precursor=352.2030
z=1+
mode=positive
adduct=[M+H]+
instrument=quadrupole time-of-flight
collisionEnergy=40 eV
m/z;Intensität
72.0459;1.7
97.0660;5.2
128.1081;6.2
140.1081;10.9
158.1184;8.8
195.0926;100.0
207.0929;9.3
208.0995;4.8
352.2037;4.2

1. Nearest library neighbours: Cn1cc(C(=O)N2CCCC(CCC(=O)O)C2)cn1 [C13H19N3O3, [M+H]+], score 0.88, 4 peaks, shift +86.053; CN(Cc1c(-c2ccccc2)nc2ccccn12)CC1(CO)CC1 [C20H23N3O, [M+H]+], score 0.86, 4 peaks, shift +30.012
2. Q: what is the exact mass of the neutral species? 351.1947
3. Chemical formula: C21H25N3O2
4. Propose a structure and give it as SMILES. CN(Cc1c(-c2ccccc2)nc2ccccn12)CC1(O)CCOCC1
